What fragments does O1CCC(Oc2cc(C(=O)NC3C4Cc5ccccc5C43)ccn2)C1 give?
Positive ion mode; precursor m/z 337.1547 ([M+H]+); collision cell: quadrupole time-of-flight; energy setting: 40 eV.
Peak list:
m/e	Int.
71.050	65
94.029	69
95.037	246
121.040	434
122.024	310
128.062	161
129.070	1000
139.051	969
144.081	114
151.051	134
165.079	103
267.114	84
